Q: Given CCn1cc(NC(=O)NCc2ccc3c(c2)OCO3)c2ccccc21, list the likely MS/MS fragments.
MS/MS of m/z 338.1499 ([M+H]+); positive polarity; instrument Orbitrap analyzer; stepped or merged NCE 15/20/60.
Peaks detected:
>30% | 135.044 [C8H7O2+] 216.113 [C12H14N3O+]
5-30% | 79.054 [C6H7+] 132.068 [C8H8N2+] 160.099 [C10H12N2+] 161.107 [C10H13N2+] 278.118 338.149 [C19H20N3O3+]
<5% | 95.049 [C6H7O+] 105.033 [C7H5O+] 106.065 [C7H8N+] 133.076 [C8H9N2+] 145.076 [C9H9N2+] 187.086 [C11H11N2O+]
